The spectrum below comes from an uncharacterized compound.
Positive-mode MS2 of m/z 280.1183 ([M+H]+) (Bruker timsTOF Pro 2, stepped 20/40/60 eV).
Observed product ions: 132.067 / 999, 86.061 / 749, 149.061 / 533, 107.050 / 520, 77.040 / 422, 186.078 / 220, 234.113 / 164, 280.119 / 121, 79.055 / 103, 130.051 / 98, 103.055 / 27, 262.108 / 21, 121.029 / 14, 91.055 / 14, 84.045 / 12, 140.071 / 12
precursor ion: C14H18NO5+
formula: C14H17NO5
rdbe: 7
groups: carboxylic acid, amide, benzene ring, morpholine
smiles: O=C(O)C1COCCN1C(=O)CCOc1ccccc1
